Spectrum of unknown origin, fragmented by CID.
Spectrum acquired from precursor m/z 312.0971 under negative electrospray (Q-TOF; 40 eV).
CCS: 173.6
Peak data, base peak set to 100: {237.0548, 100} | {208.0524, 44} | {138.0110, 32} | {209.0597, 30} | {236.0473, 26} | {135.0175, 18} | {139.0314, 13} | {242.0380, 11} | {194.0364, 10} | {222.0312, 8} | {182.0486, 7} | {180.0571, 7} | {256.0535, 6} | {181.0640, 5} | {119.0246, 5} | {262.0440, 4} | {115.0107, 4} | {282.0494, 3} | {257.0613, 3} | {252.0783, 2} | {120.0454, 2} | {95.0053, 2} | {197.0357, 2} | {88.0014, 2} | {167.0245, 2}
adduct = [M-H]-
neutral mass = 313.1038
precursor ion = C14H13F3N3O2-
formula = C14H14F3N3O2
groups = amide; methoxy; benzene ring; imidazole; trifluoromethyl
smiles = O=C(NC(C)c1ccc(OC)cc1)c1nc[nH]c1C(F)(F)F
